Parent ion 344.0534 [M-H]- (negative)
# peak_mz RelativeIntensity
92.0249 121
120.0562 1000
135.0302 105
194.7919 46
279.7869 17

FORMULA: C13H11ClF3N5O
FRAGMENTS: 135.0302 C5H3N4O-; 120.0562 C6H6N3-; 92.0249 C4H2N3-
RDBE: 9
NAME: 3-chloro-N-[1-(4H-1,2,4-triazol-3-yl)cyclobutyl]-5-(trifluoromethyl)pyridine-2-carboxamide
SMILES: O=C(NC1(c2nnc[nH]2)CCC1)c1ncc(C(F)(F)F)cc1Cl
INSTRUMENT: Bruker timsTOF Pro 2
COLLISION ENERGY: 40 eV
CCS: 178.0
